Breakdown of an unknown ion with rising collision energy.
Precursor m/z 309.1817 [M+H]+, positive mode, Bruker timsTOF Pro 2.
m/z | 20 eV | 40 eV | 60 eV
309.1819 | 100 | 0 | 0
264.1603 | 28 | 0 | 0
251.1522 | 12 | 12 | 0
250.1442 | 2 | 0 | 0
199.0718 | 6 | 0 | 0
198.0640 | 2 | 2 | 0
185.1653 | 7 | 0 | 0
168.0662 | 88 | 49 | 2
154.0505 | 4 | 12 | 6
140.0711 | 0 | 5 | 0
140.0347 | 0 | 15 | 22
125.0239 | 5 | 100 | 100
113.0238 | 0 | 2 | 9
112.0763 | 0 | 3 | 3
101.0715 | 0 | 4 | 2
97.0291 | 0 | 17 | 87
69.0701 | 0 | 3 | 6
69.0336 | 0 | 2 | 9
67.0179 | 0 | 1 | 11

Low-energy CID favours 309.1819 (C16H25N2O4+), whereas high-energy CID favours 125.0239 (C6H5O3+).
Question: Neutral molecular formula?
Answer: C16H24N2O4
Question: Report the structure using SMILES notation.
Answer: NC(=O)CN(CCC1CCCCC1)Cc1cc(=O)c(O)co1
